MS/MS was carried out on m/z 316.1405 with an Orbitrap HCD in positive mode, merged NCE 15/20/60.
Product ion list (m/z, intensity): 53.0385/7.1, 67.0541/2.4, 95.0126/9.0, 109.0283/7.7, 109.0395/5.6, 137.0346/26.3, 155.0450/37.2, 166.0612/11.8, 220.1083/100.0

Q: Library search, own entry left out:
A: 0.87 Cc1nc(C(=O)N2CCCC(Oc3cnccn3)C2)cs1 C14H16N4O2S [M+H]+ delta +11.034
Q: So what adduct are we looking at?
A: [M+H]+
Q: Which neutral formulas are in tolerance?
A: C14H25Cl2F2N (0.0 ppm), C15H17N5O3 (+0.3 ppm), C10H17F4N5O2 (+4.4 ppm); 19 CHNOPSFCl formulas within 5 ppm
Q: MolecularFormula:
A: C15H17N5O3
Q: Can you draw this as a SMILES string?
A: Cn1nc(C(=O)N2CCCC(Oc3cccnn3)C2)ccc1=O
